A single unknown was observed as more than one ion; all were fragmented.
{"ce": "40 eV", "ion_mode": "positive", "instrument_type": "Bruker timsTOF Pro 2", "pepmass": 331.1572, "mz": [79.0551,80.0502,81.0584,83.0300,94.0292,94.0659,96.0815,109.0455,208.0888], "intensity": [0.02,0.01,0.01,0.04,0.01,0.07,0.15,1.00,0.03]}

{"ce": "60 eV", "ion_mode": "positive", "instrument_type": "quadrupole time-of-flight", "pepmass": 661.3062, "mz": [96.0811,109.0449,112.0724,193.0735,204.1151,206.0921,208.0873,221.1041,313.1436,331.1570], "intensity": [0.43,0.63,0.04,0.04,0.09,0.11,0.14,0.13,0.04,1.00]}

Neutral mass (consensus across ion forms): 330.1499 from 331.1572 as [M+H]+, 330.1495 from 661.3062 as [2M+H]+
Q: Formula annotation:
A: C17H19FN4O2
Q: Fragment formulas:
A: from the [2M+H]+ precursor, 331.1570 C17H20FN4O2+, 206.0921 C10H12N3O2+, 109.0449 C7H6F+, 96.0811 C6H10N+
Q: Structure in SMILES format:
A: O=C(Cc1noc(C23CCC2CNC3)n1)NCc1cccc(F)c1
Q: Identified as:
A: rac-2-{5-[(1R,5R)-3-azabicyclo[3.2.0]heptan-1-yl]-1,2,4-oxadiazol-3-yl}-N-[(3-fluorophenyl)methyl]acetamide
